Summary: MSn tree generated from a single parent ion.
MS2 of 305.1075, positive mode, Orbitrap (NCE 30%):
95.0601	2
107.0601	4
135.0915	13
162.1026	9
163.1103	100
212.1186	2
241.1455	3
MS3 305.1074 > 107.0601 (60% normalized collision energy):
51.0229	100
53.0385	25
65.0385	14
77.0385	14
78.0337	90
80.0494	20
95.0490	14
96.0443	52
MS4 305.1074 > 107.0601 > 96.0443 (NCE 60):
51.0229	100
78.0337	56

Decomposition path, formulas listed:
C14H17N4O2S+ -(C8H10N2O2S)-> C6H7N2+
1. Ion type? [M+H]+
2. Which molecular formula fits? C14H16N4O2S
3. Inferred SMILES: Cn1cc(C2=CCCN(S(=O)(=O)c3ccccn3)C2)cn1
